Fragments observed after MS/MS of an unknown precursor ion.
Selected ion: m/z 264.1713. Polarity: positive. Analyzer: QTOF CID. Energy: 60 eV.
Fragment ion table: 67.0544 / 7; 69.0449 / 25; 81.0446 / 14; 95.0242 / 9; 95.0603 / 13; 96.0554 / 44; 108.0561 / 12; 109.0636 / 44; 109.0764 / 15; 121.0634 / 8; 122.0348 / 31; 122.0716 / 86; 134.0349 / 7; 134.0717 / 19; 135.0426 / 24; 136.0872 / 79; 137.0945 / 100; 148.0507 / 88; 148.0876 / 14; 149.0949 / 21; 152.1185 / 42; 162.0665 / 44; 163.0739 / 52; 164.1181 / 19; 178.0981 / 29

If [M+H]+ is correct, the neutral compound is 264.1713 - 1.0073 = 263.1640 Da.
Mass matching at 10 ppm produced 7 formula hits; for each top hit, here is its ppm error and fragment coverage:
C7H21N9S -0.1 ppm, 31%
C14H21N3O2 +2.5 ppm, 100%
C7H18FN9O +8.3 ppm, 61%
Best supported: C14H21N3O2, mass error +2.5 ppm, RDBE 6.
Assign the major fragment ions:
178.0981 C9H12N3O+, loss of C5H10O
162.0665 C8H8N3O+, loss of C6H14O
152.1185 C8H14N3+, loss of C6H8O2
148.0507 C7H6N3O+, loss of C7H16O
136.0872 C7H10N3+, loss of C7H12O2
134.0717 C7H8N3+, loss of C7H14O2
122.0716 C6H8N3+, loss of C8H14O2
122.0348 C5H4N3O+, loss of C9H18O
96.0554 C4H6N3+, loss of C10H16O2
Fragment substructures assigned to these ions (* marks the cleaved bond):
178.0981 *C(=O)Nc1cnc(C(C)(C)C)nc1
152.1185 *Nc1cnc(C(C)(C)C)nc1
122.0348 *C(=O)Nc1cnc(*)nc1
96.0554 *Nc1cnc(*)nc1
Everything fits N(C(=O)C1CCCOC1)c1cnc(C(C)(C)C)nc1, a C14H21N3O2 molecule.
